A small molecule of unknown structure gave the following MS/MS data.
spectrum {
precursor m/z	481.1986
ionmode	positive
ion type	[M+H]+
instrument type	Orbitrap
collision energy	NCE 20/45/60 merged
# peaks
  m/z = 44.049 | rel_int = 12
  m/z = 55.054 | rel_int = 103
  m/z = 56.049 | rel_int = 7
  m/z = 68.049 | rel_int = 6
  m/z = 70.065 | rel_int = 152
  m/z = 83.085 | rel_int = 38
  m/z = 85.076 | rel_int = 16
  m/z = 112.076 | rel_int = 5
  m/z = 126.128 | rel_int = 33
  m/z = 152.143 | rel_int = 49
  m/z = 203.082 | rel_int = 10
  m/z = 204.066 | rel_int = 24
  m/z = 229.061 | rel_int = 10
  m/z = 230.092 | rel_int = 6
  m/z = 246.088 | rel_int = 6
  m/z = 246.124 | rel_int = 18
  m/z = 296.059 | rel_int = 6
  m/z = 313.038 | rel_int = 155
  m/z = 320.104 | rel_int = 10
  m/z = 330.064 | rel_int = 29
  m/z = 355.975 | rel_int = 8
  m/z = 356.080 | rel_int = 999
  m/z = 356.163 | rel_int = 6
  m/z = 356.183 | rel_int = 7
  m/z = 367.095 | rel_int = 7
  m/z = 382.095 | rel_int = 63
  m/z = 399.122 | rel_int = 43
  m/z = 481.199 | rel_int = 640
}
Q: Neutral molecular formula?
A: C26H29ClN4O3
Q: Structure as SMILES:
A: COC(=O)c1ccc2c(=O)n(-c3ccc(Cl)cc3)c(N3CCN(C4CCCCC4)CC3)nc2c1
